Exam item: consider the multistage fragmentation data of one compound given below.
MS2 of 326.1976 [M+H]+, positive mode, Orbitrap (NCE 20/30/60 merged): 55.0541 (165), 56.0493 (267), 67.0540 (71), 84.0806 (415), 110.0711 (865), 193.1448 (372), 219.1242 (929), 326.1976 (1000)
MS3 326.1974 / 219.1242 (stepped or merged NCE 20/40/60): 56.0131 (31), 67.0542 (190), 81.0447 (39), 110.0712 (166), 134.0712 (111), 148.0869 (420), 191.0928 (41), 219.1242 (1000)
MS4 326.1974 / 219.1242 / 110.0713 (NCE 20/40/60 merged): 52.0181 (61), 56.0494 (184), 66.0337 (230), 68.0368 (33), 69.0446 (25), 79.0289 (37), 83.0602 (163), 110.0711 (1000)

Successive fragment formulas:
C18H24N5O+, minus C7H9N gives C11H15N4O+, minus C6H7NO gives C5H8N3+
Elemental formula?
C18H23N5O
Propose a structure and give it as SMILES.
Cc1ccccc1NC(=O)N1CCC(N(C)c2ccncn2)CC1
